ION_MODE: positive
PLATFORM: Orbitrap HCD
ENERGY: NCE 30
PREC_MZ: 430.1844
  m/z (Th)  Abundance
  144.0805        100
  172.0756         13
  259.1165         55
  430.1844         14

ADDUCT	[M+H]+
NEUTRAL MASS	429.1776
PRECURSOR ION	C22H23F3N5O+
FRAGMENTS	259.1165 C11H14F3N4+, 172.0756 C11H10NO+, 144.0805 C10H10N+
FORMULA	C22H22F3N5O
RDBE	13
SMILES	Cn1cc(CC(=O)N2CC3CN(c4nccc(C(F)(F)F)n4)CC3C2)c2ccccc21
